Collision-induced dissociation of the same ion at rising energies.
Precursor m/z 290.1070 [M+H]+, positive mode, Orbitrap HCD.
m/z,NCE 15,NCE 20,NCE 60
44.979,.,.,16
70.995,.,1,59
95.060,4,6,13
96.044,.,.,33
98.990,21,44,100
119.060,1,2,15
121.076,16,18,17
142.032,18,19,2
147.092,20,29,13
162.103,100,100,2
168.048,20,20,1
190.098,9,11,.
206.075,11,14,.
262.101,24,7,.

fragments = 190.098 C10H12N3O+; 162.103 C9H12N3+; 147.092 C9H11N2+; 121.076 C7H9N2+; 119.060 C7H7N2+; 96.044 C5H6NO+; 95.060 C5H7N2+
formula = C13H15N5OS
smiles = Cc1nnsc1C(=O)N1CCN(c2ccccn2)CC1
